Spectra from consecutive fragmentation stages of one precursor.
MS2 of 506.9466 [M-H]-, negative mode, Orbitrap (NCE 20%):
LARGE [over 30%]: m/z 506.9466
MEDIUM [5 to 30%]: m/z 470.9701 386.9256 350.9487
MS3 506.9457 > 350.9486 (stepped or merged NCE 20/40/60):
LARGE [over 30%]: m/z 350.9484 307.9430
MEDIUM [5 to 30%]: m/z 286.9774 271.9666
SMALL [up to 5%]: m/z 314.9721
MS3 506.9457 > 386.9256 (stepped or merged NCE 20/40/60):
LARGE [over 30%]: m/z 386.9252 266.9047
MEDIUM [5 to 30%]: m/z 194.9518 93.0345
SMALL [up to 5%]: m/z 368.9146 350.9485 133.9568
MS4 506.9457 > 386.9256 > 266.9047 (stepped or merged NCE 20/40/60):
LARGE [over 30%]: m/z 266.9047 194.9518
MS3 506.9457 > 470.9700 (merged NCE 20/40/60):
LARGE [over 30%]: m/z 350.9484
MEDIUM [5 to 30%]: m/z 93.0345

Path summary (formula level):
C22H11Cl4N2O4- -(C7H4O2)-> C15H7Cl4N2O2- -(C7H4O2)-> C8H3Cl4N2-
C22H11Cl4N2O4- -(ClH)-> C22H10Cl3N2O4-
Formula	C22H12Cl4N2O4
Name	Marinopyrrole A
Smiles	O=C(c1ccccc1O)c1[nH]c(Cl)c(Cl)c1-n1c(C(=O)c2ccccc2O)cc(Cl)c1Cl
